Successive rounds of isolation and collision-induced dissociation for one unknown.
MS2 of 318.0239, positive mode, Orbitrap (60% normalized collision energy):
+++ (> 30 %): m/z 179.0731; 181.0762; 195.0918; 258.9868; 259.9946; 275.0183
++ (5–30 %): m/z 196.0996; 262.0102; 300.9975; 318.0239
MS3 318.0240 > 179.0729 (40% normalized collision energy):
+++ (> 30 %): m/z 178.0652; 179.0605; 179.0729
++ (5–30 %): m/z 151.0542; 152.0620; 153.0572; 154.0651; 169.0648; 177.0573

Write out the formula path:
C14H13BrN3O+ -(CH4BrN2O)-> C13H9N+
Question: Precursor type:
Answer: [M+H]+
Question: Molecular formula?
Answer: C14H12BrN3O
Question: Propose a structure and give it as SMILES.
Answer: Nc1ncc(Br)cc1-c1ccc2c(c1)CCNC2=O
